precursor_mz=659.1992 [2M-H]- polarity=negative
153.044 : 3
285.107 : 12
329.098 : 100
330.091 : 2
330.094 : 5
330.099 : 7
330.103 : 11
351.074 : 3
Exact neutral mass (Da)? 330.1038
Formula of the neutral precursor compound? C17H18N2O3S
What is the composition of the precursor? C34H35N4O6S2-
Fragment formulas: 285.107 C16H17N2OS-
What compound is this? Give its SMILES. O=C(CCc1ccc(C(=O)O)cc1)NC(c1nccs1)C1CC1
Instrument: Bruker timsTOF Pro 2
Which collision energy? 40 eV
Collision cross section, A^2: 248.7
